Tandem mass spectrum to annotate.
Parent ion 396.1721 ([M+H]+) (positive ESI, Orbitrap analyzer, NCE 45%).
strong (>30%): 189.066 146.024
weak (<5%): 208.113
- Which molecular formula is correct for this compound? C22H22FN3O3
- Identify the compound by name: Ketanserin
- Resolved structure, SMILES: O=C(c1ccc(F)cc1)C1CCN(CCn2c(=O)[nH]c3ccccc3c2=O)CC1
